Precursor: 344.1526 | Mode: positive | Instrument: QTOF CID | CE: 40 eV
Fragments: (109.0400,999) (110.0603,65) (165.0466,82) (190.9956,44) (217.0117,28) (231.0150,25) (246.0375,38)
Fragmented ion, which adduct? [M+H]+
Anyone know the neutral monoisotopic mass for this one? 343.1445
Any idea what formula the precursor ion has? C17H19FN5O2+
What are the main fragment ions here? 165.0466 C8H6FN2O+; 110.0603 C6H8NO+; 109.0400 C5H5N2O+
Peak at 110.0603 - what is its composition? C6H8NO+
Which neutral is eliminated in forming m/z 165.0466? C9H13N3O
Which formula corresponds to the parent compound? C17H18FN5O2
How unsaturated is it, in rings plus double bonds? 11
Groups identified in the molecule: amide, aniline nitrogen, benzene ring, piperidine, pyrazole, aryl fluoride
Inferred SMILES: Cn1cc(C(=O)NC2CCN(c3nc4c(F)cccc4o3)CC2)cn1
